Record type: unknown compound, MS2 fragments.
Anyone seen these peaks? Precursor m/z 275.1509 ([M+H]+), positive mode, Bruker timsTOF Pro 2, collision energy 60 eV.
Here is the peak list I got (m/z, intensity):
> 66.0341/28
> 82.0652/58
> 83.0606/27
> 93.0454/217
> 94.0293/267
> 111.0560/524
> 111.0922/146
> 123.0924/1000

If [M+H]+ is correct, the neutral compound is 275.1509 - 1.0073 = 274.1436 Da.
Mass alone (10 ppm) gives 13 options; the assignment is C14H18N4O2, error +2.4 ppm, RDBE 8.
Fragment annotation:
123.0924 C7H11N2+, loss of C7H8N2O2
111.0922 C6H11N2+, loss of C8H8N2O2
111.0560 C5H7N2O+, loss of C9H12N2O
94.0293 C5H4NO+, loss of C9H15N3O
93.0454 C5H5N2+, loss of C9H14N2O2
Possible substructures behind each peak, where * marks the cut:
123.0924 *Cc1c(C)nn(C)c1C
111.0922 *c1c(C)nn(C)c1C
111.0560 *Nc1ncccc1O
94.0293 *c1ncccc1O
These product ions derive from Cc1nn(C)c(C)c1CCC(=O)Nc1ncccc1O, molecular formula C14H18N4O2.
